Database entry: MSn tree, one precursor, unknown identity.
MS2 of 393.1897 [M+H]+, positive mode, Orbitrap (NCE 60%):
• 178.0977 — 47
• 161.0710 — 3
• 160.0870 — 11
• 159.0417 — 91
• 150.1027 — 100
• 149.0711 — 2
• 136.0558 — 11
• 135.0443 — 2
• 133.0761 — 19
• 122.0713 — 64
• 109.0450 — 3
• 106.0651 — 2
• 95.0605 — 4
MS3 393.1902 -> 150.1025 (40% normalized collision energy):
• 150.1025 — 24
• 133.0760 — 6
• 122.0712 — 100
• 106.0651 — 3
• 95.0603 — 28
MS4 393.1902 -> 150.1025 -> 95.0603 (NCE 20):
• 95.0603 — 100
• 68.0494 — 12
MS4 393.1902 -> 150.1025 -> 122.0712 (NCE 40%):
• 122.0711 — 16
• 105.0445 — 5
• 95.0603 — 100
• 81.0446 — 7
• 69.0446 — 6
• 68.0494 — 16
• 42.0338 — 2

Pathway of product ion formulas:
C20H24F3N4O+ -(C12H12F3NO)-> C8H12N3+ -(C3H5N)-> C5H7N2+
C20H24F3N4O+ -(C12H12F3NO)-> C8H12N3+ -(C2H4)-> C6H8N3+
Molecular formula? C20H23F3N4O
Candidate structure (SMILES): NCC1CCCn2ncc(C(=O)N(Cc3ccccc3C(F)(F)F)C3CC3)c21
